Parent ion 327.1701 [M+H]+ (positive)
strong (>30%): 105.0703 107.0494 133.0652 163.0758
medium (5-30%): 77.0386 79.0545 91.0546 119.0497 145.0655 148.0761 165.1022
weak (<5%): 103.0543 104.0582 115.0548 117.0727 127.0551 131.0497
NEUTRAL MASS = 326.1630
FORMULA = C19H22N2O3
PRECURSOR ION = C19H23N2O3+
DIAGNOSTIC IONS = 91.0546 = benzyl/tropylium, 77.0386 = phenyl
SMILES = c1ccc2c(c1)OCC(CO)C2NCc1cccc(C(=O)NC)c1
INSTRUMENT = Bruker timsTOF Pro 2
COLLISION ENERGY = stepped 20/40/60 eV
CCS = 174.3
